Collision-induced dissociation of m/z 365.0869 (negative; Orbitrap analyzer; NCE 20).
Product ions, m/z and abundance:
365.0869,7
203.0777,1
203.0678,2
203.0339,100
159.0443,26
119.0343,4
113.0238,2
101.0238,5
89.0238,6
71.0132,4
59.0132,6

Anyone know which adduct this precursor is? [M-H]-
Which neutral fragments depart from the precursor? C6H10O5 (an anhydrohexose) to 203.0339
What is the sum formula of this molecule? C17H18O9
Which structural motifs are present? carboxylic acid; alcohol; glycoside; benzene ring; furan
Any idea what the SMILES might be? O=C(O)C=Cc1cc2ccoc2cc1OC1OC(CO)C(O)C(O)C1O
What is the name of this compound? Psoralenoside
